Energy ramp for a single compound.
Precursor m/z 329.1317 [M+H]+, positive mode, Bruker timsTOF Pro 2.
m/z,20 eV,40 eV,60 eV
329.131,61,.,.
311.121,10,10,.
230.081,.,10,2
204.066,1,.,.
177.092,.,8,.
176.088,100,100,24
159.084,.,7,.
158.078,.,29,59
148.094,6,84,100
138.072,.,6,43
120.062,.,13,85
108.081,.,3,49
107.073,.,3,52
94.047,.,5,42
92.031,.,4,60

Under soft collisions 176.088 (C8H12F2NO+) leads; under hard collisions 148.094 (C7H12F2N+) leads.
- Fragment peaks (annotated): 311.121 C15H17F2N2O3+; 176.088 C8H12F2NO+; 158.078 C8H10F2N+; 148.094 C7H12F2N+; 138.072 C8H9FN+; 120.062 C5H8F2N+; 108.081 C7H10N+; 107.073 C7H9N+
- Formula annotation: C15H18F2N2O4
- Identified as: 5-[1-(2,2-difluoroethyl)piperidine-4-amido]-2-hydroxybenzoic acid
- Best-matching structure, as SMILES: O=C(O)c1cc(NC(=O)C2CCN(CC(F)F)CC2)ccc1O
